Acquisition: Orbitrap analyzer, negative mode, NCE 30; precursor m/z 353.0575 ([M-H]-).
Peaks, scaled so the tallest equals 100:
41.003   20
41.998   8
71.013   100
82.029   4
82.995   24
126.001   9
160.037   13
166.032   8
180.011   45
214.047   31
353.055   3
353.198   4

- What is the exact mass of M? 354.0650
- Which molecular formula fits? C16H13F3N2O2S
- Structural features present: amide, benzene ring, thiophene, trifluoromethyl
- Give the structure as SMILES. O=C(Nc1ccccc1C(F)(F)F)C1CN(C(=O)c2cccs2)C1
